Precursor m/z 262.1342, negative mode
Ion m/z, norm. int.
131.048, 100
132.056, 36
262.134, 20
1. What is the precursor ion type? [M-H]-
2. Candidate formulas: C9H21N5O2S (-0.5 ppm), C7H15F2N9 (-1.4 ppm), C9H18F5N3 (-2.3 ppm), C17H17N3 (-2.9 ppm)
3. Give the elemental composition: C17H17N3
4. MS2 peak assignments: 132.056 C7H6N3-, 131.048 C7H5N3-
5. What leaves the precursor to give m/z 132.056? C10H10
6. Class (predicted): Benzenoids / Tetralins
7. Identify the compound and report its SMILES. c12ccccc1C(Nc1nc3ccccc3[nH]1)CCC2
8. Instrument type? Orbitrap ID-X
9. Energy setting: NCE 30
